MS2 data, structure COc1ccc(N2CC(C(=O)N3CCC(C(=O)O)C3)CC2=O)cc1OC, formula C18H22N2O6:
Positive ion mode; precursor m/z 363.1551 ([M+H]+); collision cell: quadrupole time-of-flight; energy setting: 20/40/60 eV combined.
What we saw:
122.0448 / 106; 138.0682 / 40; 150.0557 / 106; 151.0634 / 110; 166.0873 / 999; 198.0768 / 265; 363.1556 / 227
CCS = 188.0
